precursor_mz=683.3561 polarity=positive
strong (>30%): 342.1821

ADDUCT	[2M+H]+
FORMULA	C19H23N3O3
FRAGMENTS	342.1821 C19H24N3O3+
INSTRUMENT	Bruker timsTOF Pro 2
COLLISION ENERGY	20 eV
CCS	270.0
